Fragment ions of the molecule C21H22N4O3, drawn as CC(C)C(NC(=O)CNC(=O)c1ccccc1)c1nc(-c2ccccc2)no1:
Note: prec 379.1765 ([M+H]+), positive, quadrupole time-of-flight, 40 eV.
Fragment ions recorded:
162.0560: 2.5
134.0608: 6.2
105.0343: 100.0
77.0390: 10.2
72.0812: 10.0
Ion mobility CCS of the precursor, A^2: 187.6
